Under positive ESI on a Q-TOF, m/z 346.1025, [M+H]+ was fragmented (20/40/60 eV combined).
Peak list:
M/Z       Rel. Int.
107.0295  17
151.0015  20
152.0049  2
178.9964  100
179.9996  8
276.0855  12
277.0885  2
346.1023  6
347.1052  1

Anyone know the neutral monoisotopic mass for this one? 345.0947
Predicted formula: C17H16FN3O2S
What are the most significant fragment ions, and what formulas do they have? 276.0855 C15H15FNOS+, 178.9964 C9H4FOS+, 151.0015 C8H4FS+
What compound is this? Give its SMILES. O=C(c1cc2cc(F)ccc2s1)N1CCCCCC1c1ncon1
Compound: 1-(5-fluoro-1-benzothiophene-2-carbonyl)-2-(1,2,4-oxadiazol-3-yl)azepane
